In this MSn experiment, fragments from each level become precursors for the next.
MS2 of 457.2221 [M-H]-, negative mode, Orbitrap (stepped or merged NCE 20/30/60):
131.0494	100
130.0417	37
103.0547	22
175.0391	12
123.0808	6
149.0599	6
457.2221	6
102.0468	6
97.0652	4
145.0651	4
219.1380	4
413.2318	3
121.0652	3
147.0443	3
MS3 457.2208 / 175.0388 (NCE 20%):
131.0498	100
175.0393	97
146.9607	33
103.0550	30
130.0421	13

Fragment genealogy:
C26H33O7-, minus C16H26O4 gives C10H7O3-
Predicted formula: C26H34O7
What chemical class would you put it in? Fatty acids and conjugates
Identify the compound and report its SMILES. COC1C(OC(=O)C=CC=CC=CC=CC(=O)O)CCC2(CO2)C1C1(C)OC1CC=C(C)C
Assigned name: fumagillin
